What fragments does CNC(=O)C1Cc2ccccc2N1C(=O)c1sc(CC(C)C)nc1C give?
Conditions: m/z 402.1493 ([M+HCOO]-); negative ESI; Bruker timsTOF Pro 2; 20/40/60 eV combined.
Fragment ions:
[116.0514, 25]
[149.0966, 9]
[155.0715, 8]
[201.0654, 100]
Ion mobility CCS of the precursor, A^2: 193.8
